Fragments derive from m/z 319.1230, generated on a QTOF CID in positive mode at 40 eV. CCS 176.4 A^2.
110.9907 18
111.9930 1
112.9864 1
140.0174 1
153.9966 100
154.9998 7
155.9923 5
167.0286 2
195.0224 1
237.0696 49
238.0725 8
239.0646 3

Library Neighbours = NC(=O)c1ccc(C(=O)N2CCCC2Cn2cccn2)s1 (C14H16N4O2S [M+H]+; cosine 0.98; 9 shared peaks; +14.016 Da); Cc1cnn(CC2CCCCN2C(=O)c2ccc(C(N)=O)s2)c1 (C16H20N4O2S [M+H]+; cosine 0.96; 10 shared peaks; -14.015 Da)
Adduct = [M+H]+
Candidate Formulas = C15H18N4O2S (+2.1 ppm), C13H20FN2O4P (+3.9 ppm), C8H21ClFN6O2P (+6.6 ppm); 59 CHNOPSFCl formulas within 10 ppm
Formula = C15H18N4O2S
Precursor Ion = C15H19N4O2S+
Fragments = 237.0696 C11H13N2O2S+; 153.9966 C6H4NO2S+; 110.9907 C5H3OS+
Smiles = Cc1cnn(CC2CCCN2C(=O)c2ccc(C(N)=O)s2)c1
